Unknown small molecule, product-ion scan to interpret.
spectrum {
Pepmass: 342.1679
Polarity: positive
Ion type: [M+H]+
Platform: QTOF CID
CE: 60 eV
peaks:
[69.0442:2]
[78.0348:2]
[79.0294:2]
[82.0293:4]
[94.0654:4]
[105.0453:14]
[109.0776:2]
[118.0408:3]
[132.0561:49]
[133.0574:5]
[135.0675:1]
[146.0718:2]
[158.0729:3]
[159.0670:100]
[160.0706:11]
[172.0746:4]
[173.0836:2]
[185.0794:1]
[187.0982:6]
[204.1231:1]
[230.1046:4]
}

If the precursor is [M+H]+, then M = 342.1679 - 1.0073 = 341.1606 Da.
How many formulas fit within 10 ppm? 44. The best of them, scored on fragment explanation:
C13H20FN7O3 -1.6 ppm, 98%
C16H19N7O2 +1.8 ppm, 98%
C14H24N5O3P -3.1 ppm, 98%
C13H23N7O2S -8.1 ppm, 98%
C14H18F3N7 +8.9 ppm, 95%
Tied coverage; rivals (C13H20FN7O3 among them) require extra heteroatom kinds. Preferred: C16H19N7O2, +1.8 ppm, RDBE 11.
Here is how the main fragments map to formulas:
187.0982 C10H11N4+, loss of C6H9N3O2
159.0670 C8H7N4+, loss of C8H13N3O2
132.0561 C7H6N3+, loss of C9H14N4O2
118.0408 C6H4N3+, loss of C10H16N4O2
Which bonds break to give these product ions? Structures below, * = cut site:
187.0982 *CCC(C*)Nc1nccn2nccc12
118.0408 *c1nccn2nccc12
Correct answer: Cn1c(N2CCC(Nc3nccn4nccc34)C2)cc(=O)n(C)c1=O with formula C16H19N7O2
